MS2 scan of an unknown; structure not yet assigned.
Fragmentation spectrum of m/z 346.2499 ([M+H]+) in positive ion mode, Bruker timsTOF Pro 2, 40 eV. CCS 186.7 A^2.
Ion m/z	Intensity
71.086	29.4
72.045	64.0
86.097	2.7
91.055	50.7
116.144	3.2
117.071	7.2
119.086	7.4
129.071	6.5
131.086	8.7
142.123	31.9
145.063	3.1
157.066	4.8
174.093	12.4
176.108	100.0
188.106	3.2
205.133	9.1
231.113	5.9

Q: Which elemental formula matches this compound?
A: C20H31N3O2
Q: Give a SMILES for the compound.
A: CCC(CC)N(CC)C(=O)NCC1CC(=O)N(C)C1c1ccccc1
Q: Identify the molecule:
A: 3-ethyl-1-{[(2R,3S)-1-methyl-5-oxo-2-phenylpyrrolidin-3-yl]methyl}-3-(pentan-3-yl)urea
